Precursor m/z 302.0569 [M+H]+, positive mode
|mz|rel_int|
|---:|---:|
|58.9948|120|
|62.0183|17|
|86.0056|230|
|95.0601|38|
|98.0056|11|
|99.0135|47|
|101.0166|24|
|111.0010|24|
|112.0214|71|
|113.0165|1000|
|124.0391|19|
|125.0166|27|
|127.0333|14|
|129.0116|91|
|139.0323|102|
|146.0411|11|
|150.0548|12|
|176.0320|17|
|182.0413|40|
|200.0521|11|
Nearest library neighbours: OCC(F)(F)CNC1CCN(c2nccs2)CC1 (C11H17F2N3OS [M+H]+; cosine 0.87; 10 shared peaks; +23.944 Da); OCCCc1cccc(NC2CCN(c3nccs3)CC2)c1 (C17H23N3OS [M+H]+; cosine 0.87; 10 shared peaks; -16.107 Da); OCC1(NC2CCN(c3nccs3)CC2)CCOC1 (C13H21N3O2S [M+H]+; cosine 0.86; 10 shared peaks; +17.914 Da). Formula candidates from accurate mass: C12H10F3N3OS (-0.1 ppm), C14H8FN3O4 (-0.9 ppm), C11H21Cl2NS2 (+1.3 ppm), C9H11F4N3O2S (-3.9 ppm), C8H12N7O2PS (-4.8 ppm); 28 CHNOPSFCl formulas within 5 ppm. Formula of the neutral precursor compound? C12H10F3N3OS. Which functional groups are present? pyridine, thiazole, trifluoromethyl. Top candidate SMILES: FC(F)(F)c1cc(OC2CN(c3nccs3)C2)ccn1. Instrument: Orbitrap ID-X. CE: NCE 60%.
